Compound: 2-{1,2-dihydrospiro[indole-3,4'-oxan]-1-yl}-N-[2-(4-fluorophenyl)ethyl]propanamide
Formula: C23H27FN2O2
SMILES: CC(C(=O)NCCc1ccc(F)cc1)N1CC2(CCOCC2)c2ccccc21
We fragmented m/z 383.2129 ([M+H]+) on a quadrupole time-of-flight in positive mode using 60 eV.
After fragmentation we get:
130.066 37
132.081 9
143.074 16
144.081 30
156.081 12
157.089 20
158.097 18
168.081 6
170.097 23
172.112 13
188.108 12
216.139 100
